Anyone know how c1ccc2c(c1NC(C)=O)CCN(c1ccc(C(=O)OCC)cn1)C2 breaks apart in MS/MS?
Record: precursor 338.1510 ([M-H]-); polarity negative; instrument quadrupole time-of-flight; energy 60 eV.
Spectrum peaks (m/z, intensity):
-----
91.0302;3
92.0385;100
93.0458;33
130.0526;2
130.0672;3
131.0605;4
136.0276;27
145.0748;3
165.0659;12
173.0716;2
181.0787;2
-----
Collision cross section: 193.5
